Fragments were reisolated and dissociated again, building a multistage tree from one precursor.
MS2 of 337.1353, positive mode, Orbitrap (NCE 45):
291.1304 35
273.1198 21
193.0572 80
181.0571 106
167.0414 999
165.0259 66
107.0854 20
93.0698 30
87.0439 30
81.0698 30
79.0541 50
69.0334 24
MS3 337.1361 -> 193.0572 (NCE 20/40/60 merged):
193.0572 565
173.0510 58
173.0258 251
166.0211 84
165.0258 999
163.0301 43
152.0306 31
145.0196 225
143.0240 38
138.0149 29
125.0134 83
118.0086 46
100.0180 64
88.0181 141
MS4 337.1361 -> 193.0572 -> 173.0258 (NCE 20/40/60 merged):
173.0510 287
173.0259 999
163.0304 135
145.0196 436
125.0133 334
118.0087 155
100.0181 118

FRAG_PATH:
C17H19F2N2O3+ -(C7H12O3)-> C10H7F2N2+
Fragmented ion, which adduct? [M+H]+. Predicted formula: C17H18F2N2O3. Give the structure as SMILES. N#Cc1cc(F)c(N2CCC(C3CCC(C(=O)O)O3)CC2)c(F)c1. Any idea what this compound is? (2R,5S)-5-[1-(4-cyano-2,6-difluorophenyl)piperidin-4-yl]oxolane-2-carboxylic acid.
